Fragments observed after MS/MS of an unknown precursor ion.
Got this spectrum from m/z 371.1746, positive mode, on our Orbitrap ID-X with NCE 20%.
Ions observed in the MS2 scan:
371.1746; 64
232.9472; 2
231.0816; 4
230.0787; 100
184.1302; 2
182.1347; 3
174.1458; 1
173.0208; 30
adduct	[M+H-H2O]+
formula	C17H24BF3N2O4
smiles	CC(C)CC(NC(=O)C(C)(C)NC(=O)c1ccccc1C(F)(F)F)B(O)O
